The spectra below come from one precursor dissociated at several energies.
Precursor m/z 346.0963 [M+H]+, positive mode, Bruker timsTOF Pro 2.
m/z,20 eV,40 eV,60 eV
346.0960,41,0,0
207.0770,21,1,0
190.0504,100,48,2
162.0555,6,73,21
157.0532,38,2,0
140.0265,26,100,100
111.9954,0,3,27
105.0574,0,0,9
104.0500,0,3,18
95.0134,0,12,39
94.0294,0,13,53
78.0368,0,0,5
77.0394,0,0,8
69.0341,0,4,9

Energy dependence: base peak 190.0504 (C10H8NO3+) at low CE -> 140.0265 (C7H7ClN+) at high CE.
formula	C17H16ClN3O3
smiles	Cc1oc(-c2ccco2)nc1CC(=O)NC(C)c1ccc(Cl)cn1
